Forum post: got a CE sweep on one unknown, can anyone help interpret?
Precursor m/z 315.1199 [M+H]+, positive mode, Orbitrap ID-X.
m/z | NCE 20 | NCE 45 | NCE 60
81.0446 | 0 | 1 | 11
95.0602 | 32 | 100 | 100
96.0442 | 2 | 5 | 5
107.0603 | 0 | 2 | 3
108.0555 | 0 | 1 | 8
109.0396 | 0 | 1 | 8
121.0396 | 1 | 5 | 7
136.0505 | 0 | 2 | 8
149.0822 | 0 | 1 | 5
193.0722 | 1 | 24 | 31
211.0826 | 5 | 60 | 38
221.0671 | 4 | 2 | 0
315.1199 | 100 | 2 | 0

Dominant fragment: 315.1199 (C14H15N6O3+) at low energy, 95.0602 (C5H7N2+) at high energy.
Question: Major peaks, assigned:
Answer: 193.0722 C8H9N4O2+, 95.0602 C5H7N2+
Question: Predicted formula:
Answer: C14H14N6O3
Question: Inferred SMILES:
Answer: c1cc(NC(=O)Cn2cnc3c2c(=O)n(C)c(=O)n3C)ccn1
